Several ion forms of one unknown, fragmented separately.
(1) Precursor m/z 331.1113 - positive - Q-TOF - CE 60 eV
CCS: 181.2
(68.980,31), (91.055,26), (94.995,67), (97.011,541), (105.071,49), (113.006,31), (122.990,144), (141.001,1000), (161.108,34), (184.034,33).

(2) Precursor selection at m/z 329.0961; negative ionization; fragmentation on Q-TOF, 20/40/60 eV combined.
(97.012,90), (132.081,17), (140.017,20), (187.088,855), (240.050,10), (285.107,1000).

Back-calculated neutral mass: 330.1040 from 331.1113 as [M+H]+, 330.1034 from 329.0961 as [M-H]-.
Predicted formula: C17H18N2O3S. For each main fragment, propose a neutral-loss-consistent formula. from the [M+H]+ precursor, 141.001 C6H5O2S+; 122.990 C6H3OS+; 105.071 C8H9+; 97.011 C5H5S+; 94.995 C5H3S+. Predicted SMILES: Cc1cccc(C2C(=O)NCCN2Cc2csc(C(=O)O)c2)c1.
